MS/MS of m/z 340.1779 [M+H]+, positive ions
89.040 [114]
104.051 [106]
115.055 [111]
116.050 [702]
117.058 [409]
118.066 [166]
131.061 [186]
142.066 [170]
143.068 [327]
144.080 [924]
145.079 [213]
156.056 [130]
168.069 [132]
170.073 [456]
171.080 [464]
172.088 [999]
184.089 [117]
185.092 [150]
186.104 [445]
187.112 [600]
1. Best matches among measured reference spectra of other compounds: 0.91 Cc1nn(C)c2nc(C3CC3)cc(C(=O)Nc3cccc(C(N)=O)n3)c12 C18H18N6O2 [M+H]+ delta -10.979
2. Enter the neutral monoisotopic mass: 339.1695
3. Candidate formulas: C15H30FNO2S2 (+1.3 ppm), C9H23FN9O2P (+2.9 ppm), C18H21N5O2 (+3.2 ppm), C10H22F5N5O2 (+3.7 ppm); 31 CHNOPSFCl formulas within 10 ppm
4. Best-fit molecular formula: C18H21N5O2
5. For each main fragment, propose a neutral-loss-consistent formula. 186.104 C11H12N3+, 184.089 C11H10N3+, 172.088 C10H10N3+, 170.073 C10H8N3+, 168.069 C11H8N2+, 156.056 C9H6N3+, 131.061 C8H7N2+
6. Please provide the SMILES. Cc1cc(CN(C)C(=O)c2cc(C3CC3)nc3c2c(C)nn3C)no1
7. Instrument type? Bruker timsTOF Pro 2
8. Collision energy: 60 eV
9. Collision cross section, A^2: 181.0
